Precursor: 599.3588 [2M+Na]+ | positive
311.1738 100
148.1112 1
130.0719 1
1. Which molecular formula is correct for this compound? C17H24N2O2
2. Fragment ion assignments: 311.1738 C17H24N2NaO2+
3. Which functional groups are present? urea, benzene ring
4. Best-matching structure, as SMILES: CC(NC(=O)NC(c1ccccc1)C1CC1)C1CCCO1
5. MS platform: Bruker timsTOF Pro 2
6. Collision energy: 20/40/60 eV combined
7. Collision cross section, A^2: 249.1
